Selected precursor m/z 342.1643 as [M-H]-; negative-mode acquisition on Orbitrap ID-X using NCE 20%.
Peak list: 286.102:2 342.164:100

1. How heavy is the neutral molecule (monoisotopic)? 343.1718
2. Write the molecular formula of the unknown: C19H25N3OS
3. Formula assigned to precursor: C19H24N3OS-
4. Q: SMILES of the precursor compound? O=C(Nc1c2c(nn1C(C)(C)C)CSC2)C(CC)c1ccccc1
